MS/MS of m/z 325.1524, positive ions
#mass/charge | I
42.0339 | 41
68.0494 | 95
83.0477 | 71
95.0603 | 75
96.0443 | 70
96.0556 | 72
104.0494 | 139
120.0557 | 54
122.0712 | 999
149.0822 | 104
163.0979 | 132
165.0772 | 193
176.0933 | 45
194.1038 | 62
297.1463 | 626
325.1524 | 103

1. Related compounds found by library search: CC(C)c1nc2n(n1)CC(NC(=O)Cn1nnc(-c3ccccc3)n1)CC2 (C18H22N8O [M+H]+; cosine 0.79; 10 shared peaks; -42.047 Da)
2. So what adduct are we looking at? [M+H]+
3. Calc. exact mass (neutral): 324.1447
4. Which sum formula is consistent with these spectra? C15H16N8O
5. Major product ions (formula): 165.0772 C7H9N4O+; 163.0979 C8H11N4+; 149.0822 C7H9N4+; 122.0712 C6H8N3+; 96.0556 C4H6N3+; 95.0603 C5H7N2+; 83.0477 C3H5N3+; 68.0494 C4H6N+
6. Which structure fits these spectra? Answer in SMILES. n1nn(CC(=O)NC2CCc3ncnn3C2)nc1-c1ccccc1
7. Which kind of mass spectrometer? Orbitrap ID-X
8. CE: NCE 15/20/30/60 merged
